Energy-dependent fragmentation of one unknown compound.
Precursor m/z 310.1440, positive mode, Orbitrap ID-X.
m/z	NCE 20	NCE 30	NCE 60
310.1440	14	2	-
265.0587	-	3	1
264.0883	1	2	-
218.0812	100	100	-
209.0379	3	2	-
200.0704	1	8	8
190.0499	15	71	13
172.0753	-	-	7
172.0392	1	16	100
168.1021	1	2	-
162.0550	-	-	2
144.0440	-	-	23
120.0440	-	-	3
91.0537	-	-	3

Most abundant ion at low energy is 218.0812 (C12H12NO3+); at high energy it is 172.0392 (C10H6NO2+).
Q: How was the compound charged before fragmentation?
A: [M+H]+
Q: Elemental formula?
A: C19H19NO3
Q: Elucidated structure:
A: CCOc1ccccc1N1C(=O)C2C3C=CC(C4CC34)C2C1=O
